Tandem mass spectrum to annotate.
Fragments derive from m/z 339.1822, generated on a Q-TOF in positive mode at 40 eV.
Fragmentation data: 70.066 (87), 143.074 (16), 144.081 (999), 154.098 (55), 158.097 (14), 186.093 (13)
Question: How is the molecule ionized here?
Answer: [M+H]+
Question: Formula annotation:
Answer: C19H22N4O2
Question: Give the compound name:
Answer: 1-[2-(5-methyl-1,2,4-oxadiazol-3-yl)pyrrolidin-1-yl]-3-(7-methyl-1H-indol-3-yl)propan-1-one
Question: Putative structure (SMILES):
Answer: Cc1nc(C2CCCN2C(=O)CCc2c[nH]c3c(C)cccc23)no1
